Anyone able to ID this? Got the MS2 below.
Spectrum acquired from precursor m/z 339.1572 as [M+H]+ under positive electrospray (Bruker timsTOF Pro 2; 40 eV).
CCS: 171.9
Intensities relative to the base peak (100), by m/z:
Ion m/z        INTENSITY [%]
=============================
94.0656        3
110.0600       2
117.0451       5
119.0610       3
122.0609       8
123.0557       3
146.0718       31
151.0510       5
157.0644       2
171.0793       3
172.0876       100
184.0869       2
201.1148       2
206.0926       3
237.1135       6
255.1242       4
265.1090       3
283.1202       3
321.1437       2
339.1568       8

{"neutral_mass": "338.1491", "formula": "C17H18N6O2", "groups": "lactam; aniline nitrogen; nitrile; pyridine", "smiles": "Cc1noc(C2CC(=O)N(C3CN(c4nccc(C)c4C#N)C3)C2)n1"}
